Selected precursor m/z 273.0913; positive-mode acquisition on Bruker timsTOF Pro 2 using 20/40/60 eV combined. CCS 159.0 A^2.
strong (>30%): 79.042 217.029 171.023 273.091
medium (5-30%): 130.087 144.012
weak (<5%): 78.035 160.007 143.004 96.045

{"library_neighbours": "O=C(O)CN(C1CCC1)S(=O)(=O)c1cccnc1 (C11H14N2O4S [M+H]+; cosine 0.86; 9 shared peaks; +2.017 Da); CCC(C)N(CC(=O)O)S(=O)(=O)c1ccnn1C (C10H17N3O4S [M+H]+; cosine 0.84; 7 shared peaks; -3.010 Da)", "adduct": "[M+H]+", "neutral_mass": "272.0831", "formula": "C11H16N2O4S", "fragments": "217.029 C7H9N2O4S+, 171.023 C6H7N2O2S+, 160.007 C5H6NO3S+, 144.012 C5H6NO2S+, 130.087 C6H12NO2+, 79.042 C5H5N+, 78.035 C5H4N+", "groups": "carboxylic acid, sulfonamide, pyridine", "smiles": "CCC(C)N(CC(=O)O)S(=O)(=O)c1cccnc1"}
